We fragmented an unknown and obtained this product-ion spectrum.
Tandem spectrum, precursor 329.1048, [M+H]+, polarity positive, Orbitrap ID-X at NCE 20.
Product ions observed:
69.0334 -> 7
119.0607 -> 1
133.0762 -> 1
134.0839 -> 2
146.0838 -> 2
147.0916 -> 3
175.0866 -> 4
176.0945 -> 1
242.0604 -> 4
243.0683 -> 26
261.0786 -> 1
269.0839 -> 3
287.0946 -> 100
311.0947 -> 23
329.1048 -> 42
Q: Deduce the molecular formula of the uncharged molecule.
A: C18H17ClN2O2
Q: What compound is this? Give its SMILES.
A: CC1CC(=O)Nc2ccccc2N1C(=O)Cc1ccc(Cl)cc1
